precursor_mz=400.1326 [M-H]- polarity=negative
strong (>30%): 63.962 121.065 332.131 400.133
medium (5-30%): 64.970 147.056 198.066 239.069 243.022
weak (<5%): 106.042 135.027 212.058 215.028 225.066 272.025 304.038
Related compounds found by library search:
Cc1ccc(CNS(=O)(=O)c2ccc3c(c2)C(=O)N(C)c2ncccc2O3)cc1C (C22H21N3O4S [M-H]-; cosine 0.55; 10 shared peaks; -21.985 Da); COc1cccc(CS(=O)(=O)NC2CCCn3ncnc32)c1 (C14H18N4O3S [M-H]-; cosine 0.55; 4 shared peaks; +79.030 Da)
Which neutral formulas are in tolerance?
C9H23ClF3N7O5 (-0.6 ppm), C20H23N3O4S (-2.6 ppm), C12H24FN5O7S (+4.6 ppm), C16H33ClNO2PS2 (+5.0 ppm); 71 CHNOPSFCl formulas within 5 ppm
Anyone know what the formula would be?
C20H23N3O4S
Ion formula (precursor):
C20H22N3O4S-
Fragment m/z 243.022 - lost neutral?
C8H15NO2
Predicted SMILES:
CN1C(=O)c2cc(S(=O)(=O)NC3CCCCCC3)ccc2Oc2cccnc21
Proposed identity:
N-cycloheptyl-11-methyl-10-oxo-10,11-dihydropyrido[3,2-b][1,4]benzoxazepine-8-sulfonamide
Instrument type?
Orbitrap ID-X
CE:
stepped or merged NCE 20/60
